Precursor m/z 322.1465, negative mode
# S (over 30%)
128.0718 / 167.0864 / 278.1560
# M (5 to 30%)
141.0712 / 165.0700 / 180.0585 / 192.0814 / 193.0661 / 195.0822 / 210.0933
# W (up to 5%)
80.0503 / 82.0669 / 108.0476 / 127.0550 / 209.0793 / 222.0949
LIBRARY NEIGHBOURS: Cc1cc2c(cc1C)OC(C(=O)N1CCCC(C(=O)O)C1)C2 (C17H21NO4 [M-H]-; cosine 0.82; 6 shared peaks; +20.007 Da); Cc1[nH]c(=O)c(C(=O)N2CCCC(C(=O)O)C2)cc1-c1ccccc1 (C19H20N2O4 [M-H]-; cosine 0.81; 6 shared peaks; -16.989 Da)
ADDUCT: [M-H]-
FORMULA: C20H21NO3
FRAGMENTS: 278.1560 C19H20NO-; 167.0864 C13H11-; 128.0718 C6H10NO2-
SMILES: O=C(O)C1CCCN(C(=O)C2CC2c2ccc3ccccc3c2)C1
INSTRUMENT: Bruker timsTOF Pro 2
COLLISION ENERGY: 40 eV
CCS: 191.9
